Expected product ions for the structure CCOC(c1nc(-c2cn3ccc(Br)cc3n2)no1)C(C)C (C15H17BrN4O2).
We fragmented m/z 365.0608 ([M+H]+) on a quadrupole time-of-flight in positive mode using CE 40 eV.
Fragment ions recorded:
73.066	100
101.097	19
158.059	4
221.967	19
235.983	4
236.977	53
262.994	2
